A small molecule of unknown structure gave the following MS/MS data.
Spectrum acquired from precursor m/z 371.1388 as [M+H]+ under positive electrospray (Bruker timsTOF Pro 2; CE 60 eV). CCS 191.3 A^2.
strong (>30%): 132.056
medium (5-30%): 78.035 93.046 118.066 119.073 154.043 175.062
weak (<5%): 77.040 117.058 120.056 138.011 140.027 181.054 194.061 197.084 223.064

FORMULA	C18H19ClN6O
NAME	4-(2-chlorophenyl)-N-({[1,2,4]triazolo[4,3-a]pyridin-3-yl}methyl)piperazine-1-carboxamide
SMILES	O=C(NCc1nnc2ccccn12)N1CCN(c2ccccc2Cl)CC1
